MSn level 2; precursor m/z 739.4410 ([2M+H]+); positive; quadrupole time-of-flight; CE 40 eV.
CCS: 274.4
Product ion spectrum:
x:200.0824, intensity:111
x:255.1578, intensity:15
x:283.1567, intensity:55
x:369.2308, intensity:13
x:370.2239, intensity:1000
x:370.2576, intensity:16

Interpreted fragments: 370.2239 C20H28N5O2+; 283.1567 C16H19N4O+; 200.0824 C11H10N3O+
The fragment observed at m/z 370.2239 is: C20H28N5O2+
MolecularFormula: C20H27N5O2
SMILES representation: O=C(c1cccc(Nc2cnn(C)c2)c1)N1CCC(N2CCOCC2)C1C
